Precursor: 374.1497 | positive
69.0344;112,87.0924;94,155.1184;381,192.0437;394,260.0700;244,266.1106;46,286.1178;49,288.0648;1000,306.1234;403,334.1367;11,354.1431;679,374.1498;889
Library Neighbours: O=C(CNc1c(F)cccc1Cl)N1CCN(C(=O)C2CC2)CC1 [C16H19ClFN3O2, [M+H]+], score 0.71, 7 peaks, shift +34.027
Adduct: [M+H]+
Formula: C17H19F4N3O2
Fragments: 354.1431 C17H19F3N3O2+; 306.1234 C13H16F4N3O+; 192.0437 C8H6F4N+; 155.1184 C8H15N2O+; 87.0924 C4H11N2+; 69.0344 C4H5O+
Neutral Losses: FH (hydrogen fluoride) to 354.1431
Name: 1-(4-cyclopropanecarbonylpiperazin-1-yl)-2-{[2-fluoro-5-(trifluoromethyl)phenyl]amino}ethan-1-one
Smiles: O=C(CNc1cc(C(F)(F)F)ccc1F)N1CCN(C(=O)C2CC2)CC1
Instrument: Bruker timsTOF Pro 2
Collision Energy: 20 eV
Ccs: 180.4
